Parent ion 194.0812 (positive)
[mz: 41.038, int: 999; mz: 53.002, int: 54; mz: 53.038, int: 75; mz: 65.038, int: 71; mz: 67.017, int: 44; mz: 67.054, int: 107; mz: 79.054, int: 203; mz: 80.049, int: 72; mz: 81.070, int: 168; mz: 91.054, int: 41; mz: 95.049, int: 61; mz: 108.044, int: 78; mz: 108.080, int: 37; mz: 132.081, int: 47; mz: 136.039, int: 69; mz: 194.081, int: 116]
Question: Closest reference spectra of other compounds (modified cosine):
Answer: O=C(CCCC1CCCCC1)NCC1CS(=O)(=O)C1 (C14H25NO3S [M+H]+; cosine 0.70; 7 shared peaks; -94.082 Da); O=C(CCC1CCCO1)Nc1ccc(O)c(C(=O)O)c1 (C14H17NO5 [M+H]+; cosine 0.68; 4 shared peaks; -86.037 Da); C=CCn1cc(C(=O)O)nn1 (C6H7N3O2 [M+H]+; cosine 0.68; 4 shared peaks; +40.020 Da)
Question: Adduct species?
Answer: [M+H]+
Question: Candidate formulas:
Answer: C10H11NO3 (+0.2 ppm), C8H13F2NS (+1.3 ppm), C5H12ClN5O (+4.6 ppm)
Question: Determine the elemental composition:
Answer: C10H11NO3
Question: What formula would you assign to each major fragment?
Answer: 136.039 C7H6NO2+, 132.081 C9H10N+, 108.044 C6H6NO+, 80.049 C5H6N+, 41.038 C3H5+
Question: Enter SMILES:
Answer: c1(=O)cc(C)n(C2CC2)cc1C(=O)O
Question: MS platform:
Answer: Orbitrap ID-X
Question: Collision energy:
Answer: 60% (normalized)
